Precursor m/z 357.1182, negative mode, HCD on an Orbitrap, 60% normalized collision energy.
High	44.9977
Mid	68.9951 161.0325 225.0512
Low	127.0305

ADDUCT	[M+HCOO]-
CANDIDATE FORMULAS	C14H15F3N4O (+0.6 ppm), C15H20O7 (-2.9 ppm), C11H22ClFN4OS (+4.2 ppm), C13H19F3O5 (+4.9 ppm); 22 CHNOPSFCl formulas within 5 ppm
FORMULA	C14H15F3N4O
PRECURSOR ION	C15H16F3N4O3-
RDBE	8
GROUPS	amide, benzene ring, pyrimidine, trifluoromethyl
SMILES	C(C)NC(=O)CN(C)c1nc(C(F)(F)F)nc2ccccc12
